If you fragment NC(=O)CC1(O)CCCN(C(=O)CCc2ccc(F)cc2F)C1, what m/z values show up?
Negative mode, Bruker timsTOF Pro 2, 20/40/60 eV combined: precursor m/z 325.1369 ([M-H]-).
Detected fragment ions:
INTENSE (above 30% of base peak): 246.094. MODERATE (5-30%): 161.041 178.066 266.100. FAINT (below 5%): 84.045 93.014 113.022 175.056 228.083.
